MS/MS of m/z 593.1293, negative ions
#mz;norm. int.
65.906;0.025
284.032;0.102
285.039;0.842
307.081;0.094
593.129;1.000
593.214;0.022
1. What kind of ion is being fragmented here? [M-H]-
2. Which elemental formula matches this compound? C30H26O13
3. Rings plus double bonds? 18
4. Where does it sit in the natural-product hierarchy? Shikimates and Phenylpropanoids / Flavonoids / Flavonols
5. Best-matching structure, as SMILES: O=C(C=Cc1ccc(O)cc1)OCC1OC(Oc2c(-c3ccc(O)cc3)oc3cc(O)cc(O)c3c2=O)C(O)C(O)C1O
6. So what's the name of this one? Tiliroside
7. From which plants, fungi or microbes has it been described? Quercus ilex, Phlomoides spectabilis, Pteridium aquilinum, Platanus orientalis and others
8. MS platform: Orbitrap ID-X
9. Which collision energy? NCE 20%
